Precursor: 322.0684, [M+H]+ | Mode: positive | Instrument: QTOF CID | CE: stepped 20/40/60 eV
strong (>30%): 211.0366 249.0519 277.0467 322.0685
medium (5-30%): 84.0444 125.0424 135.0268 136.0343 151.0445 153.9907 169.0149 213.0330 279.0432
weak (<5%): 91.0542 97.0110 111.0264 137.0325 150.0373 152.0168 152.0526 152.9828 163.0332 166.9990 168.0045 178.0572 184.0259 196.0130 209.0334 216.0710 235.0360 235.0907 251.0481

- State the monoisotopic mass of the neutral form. 321.0606
- Precursor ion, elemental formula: C14H16N3O2S2+
- Annotated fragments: 277.0467 C13H13N2OS2+, 249.0519 C12H13N2S2+, 211.0366 C9H11N2S2+, 84.0444 C4H6NO+
- Ion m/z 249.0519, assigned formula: C12H13N2S2+
- Which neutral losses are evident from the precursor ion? CH3NO (formamide (or NH3 + CO)) to 277.0467
- What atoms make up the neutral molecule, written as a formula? C14H15N3O2S2
- how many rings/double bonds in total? 9
- Anyone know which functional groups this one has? amide; lactam; thiophene; thiazole
- Give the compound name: N-[5-methyl-4-(5-methylthiophen-2-yl)-1,3-thiazol-2-yl]-5-oxopyrrolidine-2-carboxamide
- Can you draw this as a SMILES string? Cc1ccc(-c2nc(NC(=O)C3CCC(=O)N3)sc2C)s1
